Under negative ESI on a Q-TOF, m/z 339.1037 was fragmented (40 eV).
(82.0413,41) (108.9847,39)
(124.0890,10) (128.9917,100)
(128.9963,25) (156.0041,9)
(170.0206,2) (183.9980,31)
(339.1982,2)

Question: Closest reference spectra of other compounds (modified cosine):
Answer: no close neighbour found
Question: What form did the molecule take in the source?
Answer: [M-H]-
Question: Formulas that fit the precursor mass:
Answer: C15H18ClFN4O2 (+2.2 ppm), C14H21N4O2PS (-3.8 ppm), C8H15ClF2N10O (+6.7 ppm); 80 CHNOPSFCl formulas within 10 ppm
Question: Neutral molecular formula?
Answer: C15H18ClFN4O2
Question: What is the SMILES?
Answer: CCCn1nccc1NC(=O)NC(CO)c1ccc(Cl)c(F)c1
Question: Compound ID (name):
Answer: 1-[1-(4-chloro-3-fluorophenyl)-2-hydroxyethyl]-3-(1-propyl-1H-pyrazol-5-yl)urea
